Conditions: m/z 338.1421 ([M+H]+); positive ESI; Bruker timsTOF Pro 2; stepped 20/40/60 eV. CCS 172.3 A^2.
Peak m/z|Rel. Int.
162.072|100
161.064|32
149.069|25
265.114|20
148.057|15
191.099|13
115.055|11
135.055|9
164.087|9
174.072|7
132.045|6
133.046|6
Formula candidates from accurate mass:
C11H22F3NO7 (0.0 ppm), C18H16FN5O (+2.8 ppm), C19H25Cl2N (-4.7 ppm), C8H22F3N7S2 (+5.3 ppm); 51 CHNOPSFCl formulas within 10 ppm
Which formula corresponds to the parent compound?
C18H16FN5O
Moieties:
amide, benzene ring, indole, aryl fluoride
Connectivity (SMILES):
O=C(Cn1nnc2ccccc21)NCCc1c[nH]c2ccc(F)cc12
